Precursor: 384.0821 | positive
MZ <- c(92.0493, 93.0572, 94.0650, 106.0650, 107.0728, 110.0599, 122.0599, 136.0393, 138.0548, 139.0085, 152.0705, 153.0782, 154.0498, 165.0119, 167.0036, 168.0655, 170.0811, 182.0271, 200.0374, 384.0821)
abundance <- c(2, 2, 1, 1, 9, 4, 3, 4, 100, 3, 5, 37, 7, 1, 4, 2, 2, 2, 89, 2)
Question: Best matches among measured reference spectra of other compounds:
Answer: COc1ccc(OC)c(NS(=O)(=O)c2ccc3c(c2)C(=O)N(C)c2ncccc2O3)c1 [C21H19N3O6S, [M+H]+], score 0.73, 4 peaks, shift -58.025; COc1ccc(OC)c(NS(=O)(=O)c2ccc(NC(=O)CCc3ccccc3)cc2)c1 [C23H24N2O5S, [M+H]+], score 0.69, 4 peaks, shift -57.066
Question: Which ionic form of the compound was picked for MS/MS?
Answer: [M+H]+
Question: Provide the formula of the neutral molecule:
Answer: C16H15F2N3O4S
Question: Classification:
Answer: Organoheterocyclic compounds > Benzimidazoles > Sulfinylbenzimidazoles
Question: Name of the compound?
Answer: pantoprazole
Question: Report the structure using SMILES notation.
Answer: O(C)c1c(OC)ccnc1C[S+]([O-])c1nc2ccc(OC(F)F)cc2[nH]1
Question: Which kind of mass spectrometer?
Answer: Orbitrap ID-X
Question: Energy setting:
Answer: stepped or merged NCE 15/20/60
